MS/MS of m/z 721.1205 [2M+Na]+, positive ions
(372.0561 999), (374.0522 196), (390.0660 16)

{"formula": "C16H16ClN3O2S", "instrument": "Bruker timsTOF Pro 2", "collision_energy": "stepped 20/40/60 eV", "ccs": "245.3"}
